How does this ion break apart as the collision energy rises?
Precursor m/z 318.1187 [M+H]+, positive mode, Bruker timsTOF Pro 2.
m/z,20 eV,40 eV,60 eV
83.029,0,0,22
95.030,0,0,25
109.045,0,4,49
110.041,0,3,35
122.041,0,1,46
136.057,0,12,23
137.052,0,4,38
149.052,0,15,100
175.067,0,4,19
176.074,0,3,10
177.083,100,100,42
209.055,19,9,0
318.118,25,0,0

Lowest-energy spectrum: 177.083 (C10H10FN2+) on top. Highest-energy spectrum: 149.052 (C8H6FN2+) on top.
fragments: 209.055 C10H10FN2S+, 177.083 C10H10FN2+, 176.074 C10H9FN2+, 175.067 C10H8FN2+, 149.052 C8H6FN2+, 137.052 C7H6FN2+, 109.045 C7H6F+
formula: C15H16FN5S
smiles: CCn1c(CSc2nncn2C2CC2)nc2cc(F)ccc21
